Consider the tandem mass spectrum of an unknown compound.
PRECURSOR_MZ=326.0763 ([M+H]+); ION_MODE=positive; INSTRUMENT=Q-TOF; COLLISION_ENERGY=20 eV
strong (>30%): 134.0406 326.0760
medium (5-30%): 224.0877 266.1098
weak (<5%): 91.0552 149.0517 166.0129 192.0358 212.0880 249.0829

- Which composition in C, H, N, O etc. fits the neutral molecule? C17H12FN3OS
- Deduced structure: N#Cc1ccc(F)c(CSc2nnc(Cc3ccccc3)o2)c1
